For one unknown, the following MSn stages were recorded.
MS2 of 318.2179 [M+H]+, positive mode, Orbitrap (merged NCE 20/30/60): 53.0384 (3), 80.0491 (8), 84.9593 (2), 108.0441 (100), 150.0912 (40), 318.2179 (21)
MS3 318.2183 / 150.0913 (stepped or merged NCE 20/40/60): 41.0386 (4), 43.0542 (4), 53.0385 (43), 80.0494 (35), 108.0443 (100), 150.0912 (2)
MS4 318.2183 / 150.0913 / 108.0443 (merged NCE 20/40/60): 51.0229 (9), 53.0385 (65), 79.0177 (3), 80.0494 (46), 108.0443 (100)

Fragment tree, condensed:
C18H28N3O2+, minus C9H16N2O gives C9H12NO+, minus C3H6 gives C6H6NO+
{"formula": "C18H27N3O2", "smiles": "CCCOc1ccc(CN2CCC(NC(=O)C3CCC3)C2)cn1", "name": "N-{1-[(6-PROPOXYPYRIDIN-3-YL)METHYL]PYRROLIDIN-3-YL}CYCLOBUTANECARBOXAMIDE"}
